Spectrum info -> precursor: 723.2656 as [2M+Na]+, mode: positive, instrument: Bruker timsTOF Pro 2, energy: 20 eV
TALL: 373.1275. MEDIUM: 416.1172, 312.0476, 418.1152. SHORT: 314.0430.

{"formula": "C19H18N4O3"}
